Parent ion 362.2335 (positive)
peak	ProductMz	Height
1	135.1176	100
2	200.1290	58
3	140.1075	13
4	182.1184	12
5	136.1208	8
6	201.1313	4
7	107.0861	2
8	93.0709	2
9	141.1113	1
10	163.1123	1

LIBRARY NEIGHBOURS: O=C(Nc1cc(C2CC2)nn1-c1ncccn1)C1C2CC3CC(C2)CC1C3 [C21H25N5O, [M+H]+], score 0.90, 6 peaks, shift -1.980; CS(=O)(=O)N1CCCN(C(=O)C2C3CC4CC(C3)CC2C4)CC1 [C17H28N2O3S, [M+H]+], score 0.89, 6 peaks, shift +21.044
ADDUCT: [M+H]+
FORMULA: C21H31NO4
RDBE: 7
GROUPS: ester, amide, methoxy, piperidine
SMILES: COC(=O)C1CC2C(CCC(C)N2C(=O)C2C3CC4CC(C3)CC2C4)O1
INSTRUMENT: Bruker timsTOF Pro 2
COLLISION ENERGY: 40 eV
CCS: 180.8
